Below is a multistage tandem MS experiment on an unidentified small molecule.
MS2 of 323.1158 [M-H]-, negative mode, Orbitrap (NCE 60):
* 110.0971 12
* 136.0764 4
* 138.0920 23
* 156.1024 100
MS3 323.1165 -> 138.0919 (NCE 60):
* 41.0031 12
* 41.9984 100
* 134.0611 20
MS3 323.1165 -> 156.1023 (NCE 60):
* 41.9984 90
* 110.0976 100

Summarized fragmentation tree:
C16H20ClN2O3- -(C8H8ClNO2)-> C8H12NO-
C16H20ClN2O3- -(C8H6ClNO)-> C8H14NO2-
Question: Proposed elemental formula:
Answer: C16H21ClN2O3
Question: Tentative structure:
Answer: O=C(O)CCC1CCCCN1C(=O)NCc1cccc(Cl)c1
